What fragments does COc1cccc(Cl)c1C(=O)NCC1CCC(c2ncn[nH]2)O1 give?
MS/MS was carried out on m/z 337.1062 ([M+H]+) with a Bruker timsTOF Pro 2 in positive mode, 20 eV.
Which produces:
169.006 100
337.107 80
152.083 21
319.097 7
